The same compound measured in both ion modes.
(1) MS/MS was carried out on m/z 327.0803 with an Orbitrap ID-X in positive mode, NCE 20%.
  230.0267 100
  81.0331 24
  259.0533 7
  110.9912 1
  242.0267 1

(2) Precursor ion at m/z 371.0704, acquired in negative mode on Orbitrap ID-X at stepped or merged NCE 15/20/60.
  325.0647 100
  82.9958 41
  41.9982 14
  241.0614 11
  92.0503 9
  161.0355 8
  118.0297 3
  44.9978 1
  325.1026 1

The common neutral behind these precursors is 326.0730 from 327.0803 as [M+H]+, 326.0722 from 371.0704 as [M+HCOO]-.
FORMULA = C17H14N2O3S
FRAGMENTS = from the [M+H]+ precursor, 259.0533 C13H11N2O2S+, 230.0267 C12H8NO2S+, 81.0331 C5H5O+
SMILES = O=C(NCc1ccco1)c1cccc(NC(=O)c2cccs2)c1
NAME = N-(3-{[(2-furylmethyl)amino]carbonyl}phenyl)-2-thiophenecarboxamide
